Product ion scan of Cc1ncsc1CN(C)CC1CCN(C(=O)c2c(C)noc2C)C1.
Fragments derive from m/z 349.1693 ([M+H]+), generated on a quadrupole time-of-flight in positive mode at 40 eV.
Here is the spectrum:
85.0107  8%; 112.0220  100% [C5H6NS+];
114.0179  6%; 124.0399  9% [C6H6NO2+]
CCS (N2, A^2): 180.3
